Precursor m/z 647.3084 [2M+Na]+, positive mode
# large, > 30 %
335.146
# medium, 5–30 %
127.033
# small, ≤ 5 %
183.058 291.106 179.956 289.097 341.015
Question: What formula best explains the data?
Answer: C17H20N4O2
Question: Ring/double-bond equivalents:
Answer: 10
Question: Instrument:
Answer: Bruker timsTOF Pro 2
Question: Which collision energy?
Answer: 60 eV
Question: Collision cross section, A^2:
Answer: 243.3
